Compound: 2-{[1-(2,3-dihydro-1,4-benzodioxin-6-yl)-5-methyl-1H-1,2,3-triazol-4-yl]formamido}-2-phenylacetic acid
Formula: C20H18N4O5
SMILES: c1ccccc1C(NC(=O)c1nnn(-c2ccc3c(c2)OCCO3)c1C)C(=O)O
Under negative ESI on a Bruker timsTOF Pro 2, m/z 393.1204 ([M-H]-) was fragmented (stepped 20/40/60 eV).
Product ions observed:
(91.053 2) (C7H7-)
(121.030 2) (C7H5O2-)
(122.025 14)
(132.046 17) (C8H6NO-)
(144.047 10) (C9H6NO-)
(147.009 3)
(150.055 5) (C8H8NO2-)
(158.061 3)
(160.041 57) (C9H6NO2-)
(188.070 2)
(216.071 61)
(230.069 4)
(321.124 18)
(349.129 100) (C19H17N4O3-)
CCS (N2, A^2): 223.4
